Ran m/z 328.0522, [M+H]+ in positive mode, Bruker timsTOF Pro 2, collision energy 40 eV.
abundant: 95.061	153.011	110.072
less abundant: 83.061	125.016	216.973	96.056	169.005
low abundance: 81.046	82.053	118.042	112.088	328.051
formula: C13H14ClN3O3S
smiles: O=S(=O)(NCc1ccnn1C)c1cc(Cl)cc2c1OCC2
